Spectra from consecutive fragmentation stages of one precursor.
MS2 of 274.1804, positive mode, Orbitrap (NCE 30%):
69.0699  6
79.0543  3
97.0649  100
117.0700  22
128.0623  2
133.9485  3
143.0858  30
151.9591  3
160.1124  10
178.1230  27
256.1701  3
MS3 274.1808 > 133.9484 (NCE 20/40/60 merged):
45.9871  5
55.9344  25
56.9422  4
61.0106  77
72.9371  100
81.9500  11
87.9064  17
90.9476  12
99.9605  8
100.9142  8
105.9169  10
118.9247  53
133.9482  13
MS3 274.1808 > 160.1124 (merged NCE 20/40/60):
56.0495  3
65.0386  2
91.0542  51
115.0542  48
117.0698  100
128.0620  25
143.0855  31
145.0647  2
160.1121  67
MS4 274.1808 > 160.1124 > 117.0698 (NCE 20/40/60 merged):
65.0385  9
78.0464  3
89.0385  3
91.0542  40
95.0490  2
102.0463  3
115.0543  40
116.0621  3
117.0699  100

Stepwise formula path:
C17H24NO2+ -(C6H10O2)-> C11H14N+ -(C2H5N)-> C9H9+
- What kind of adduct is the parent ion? [M+H]+
- Which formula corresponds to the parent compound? C17H23NO2
- Give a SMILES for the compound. CC1(C)CC1C(=O)NCC1CCC(c2ccccc2)O1
